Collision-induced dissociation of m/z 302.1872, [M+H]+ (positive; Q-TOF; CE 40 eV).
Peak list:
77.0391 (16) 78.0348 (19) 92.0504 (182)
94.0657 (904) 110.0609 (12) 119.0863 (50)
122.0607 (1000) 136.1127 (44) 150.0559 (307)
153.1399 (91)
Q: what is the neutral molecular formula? C17H23N3O2. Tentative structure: Cc1ccn(Cc2nc(C3CC(C)CC(C)C3)no2)c(=O)c1.
